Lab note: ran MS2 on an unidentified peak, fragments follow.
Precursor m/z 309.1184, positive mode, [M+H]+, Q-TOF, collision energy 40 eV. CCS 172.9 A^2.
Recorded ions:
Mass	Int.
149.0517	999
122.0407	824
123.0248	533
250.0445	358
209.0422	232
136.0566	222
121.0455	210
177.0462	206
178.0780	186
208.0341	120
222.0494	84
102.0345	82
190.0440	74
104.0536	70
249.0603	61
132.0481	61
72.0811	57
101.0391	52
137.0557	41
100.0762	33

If [M+H]+ is correct, the neutral compound is 309.1184 - 1.0073 = 308.1111 Da.
Accurate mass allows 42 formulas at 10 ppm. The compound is C14H17FN4OS (+1.3 ppm, 8 rings plus double bonds).
Sub-formulas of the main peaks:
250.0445 C11H9FN3OS+, loss of C3H9N
222.0494 C10H9FN3S+, loss of C4H9NO
208.0341 C9H7FN3S+, loss of C5H11NO
178.0780 C9H9FN3+, loss of C5H9NOS
104.0536 C4H10NS+, loss of C10H8FN3O
Answer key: 2-{[5-(2-fluorophenyl)-4-methyl-4H-1,2,4-triazol-3-yl]sulfanyl}-N-propylacetamide (C14H17FN4OS); SMILES CCCNC(=O)CSc1nnc(-c2ccccc2F)n1C
